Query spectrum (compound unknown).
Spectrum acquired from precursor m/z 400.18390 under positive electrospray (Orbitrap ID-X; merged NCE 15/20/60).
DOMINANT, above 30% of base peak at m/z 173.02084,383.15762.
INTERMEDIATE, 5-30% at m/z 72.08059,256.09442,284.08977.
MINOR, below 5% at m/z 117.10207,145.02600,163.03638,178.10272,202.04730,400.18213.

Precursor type [M+H]+; M(neutral) = 400.18390 - 1.0073 = 399.1766 Da.
Formula: C19H24F3N3O3, -0.9 ppm, RDBE 8 (one of 47 candidates at 5 ppm).
Going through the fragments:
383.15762 C19H22F3N2O3+, loss of ammonia (H3N)
284.08977 C14H13F3NO2+, loss of C5H12N2O
256.09442 C13H13F3NO+, loss of C6H12N2O2
173.02084 C8H4F3O+, loss of C11H21N3O2
72.08059 C4H10N+, loss of C15H15F3N2O3
Here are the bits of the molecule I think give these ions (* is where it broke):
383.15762 *C(=O)CN(C(=O)C1CCN(C(=O)c2ccc(C(F)(F)F)cc2)CC1)C(C)C
284.08977 *C(=O)C1CCN(C(=O)c2ccc(C(F)(F)F)cc2)CC1
256.09442 *C1CCN(C(=O)c2ccc(C(F)(F)F)cc2)CC1
173.02084 *C(=O)c1ccc(C(F)(F)F)cc1
Answer: C19H24F3N3O3, CC(C)N(CC(N)=O)C(=O)C1CCN(C(=O)c2ccc(C(F)(F)F)cc2)CC1
